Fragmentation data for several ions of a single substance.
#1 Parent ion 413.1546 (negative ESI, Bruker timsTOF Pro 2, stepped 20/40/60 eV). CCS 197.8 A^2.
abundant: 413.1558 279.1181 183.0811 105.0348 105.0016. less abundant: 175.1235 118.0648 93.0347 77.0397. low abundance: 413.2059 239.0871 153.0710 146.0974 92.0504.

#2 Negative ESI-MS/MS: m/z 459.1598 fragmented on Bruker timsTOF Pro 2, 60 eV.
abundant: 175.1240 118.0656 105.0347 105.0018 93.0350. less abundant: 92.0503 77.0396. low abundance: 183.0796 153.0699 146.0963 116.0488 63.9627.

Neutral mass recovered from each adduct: 414.1619 from 413.1546 as [M-H]-, 414.1616 from 459.1598 as [M+HCOO]-.
FORMULA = C22H26N2O4S
FRAGMENTS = from the [M+HCOO]- precursor, 118.0656 C8H8N-, 105.0347 C7H5O-, 105.0018 C3H5O2S-, 93.0350 C6H5O-, 77.0396 C6H5-
SMILES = N(C(=O)C(Oc1ccccc1)c1ccccc1)C1CCN(S(=O)(=O)C2CC2)CC1
